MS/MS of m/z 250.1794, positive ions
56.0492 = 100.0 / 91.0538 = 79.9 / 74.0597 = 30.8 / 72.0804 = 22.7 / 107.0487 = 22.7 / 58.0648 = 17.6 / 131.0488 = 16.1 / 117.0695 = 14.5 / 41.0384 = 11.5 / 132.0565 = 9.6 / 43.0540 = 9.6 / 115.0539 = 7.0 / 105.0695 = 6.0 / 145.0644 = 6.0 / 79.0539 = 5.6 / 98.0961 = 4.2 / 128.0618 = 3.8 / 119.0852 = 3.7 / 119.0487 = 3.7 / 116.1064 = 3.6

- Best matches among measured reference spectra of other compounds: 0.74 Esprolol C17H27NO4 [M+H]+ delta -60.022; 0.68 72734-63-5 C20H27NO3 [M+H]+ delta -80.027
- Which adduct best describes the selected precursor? [M+H]+
- Monoisotopic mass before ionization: 249.1729
- Suggest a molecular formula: C15H23NO2
- Key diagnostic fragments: 91.0538 = benzyl/tropylium
- Write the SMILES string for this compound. C=CCc1ccccc1OCC(O)CNC(C)C
- What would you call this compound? Alprenolol
- Instrument: Orbitrap ID-X
- Collision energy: NCE 60%
